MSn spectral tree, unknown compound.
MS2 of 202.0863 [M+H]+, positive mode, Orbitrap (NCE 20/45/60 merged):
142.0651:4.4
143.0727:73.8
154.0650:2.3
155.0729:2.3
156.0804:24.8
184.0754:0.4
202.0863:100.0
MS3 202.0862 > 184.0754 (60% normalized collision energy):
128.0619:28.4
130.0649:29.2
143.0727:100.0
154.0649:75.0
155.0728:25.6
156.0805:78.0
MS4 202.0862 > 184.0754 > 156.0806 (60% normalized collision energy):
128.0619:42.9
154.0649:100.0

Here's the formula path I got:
C12H12NO2+ -(H2O)-> C12H10NO+ -(CO)-> C11H10N+
Formula: C12H11NO2
Name: 4-quinolinepropanoic acid
Smiles: O=C(O)CCc1ccnc2ccccc12
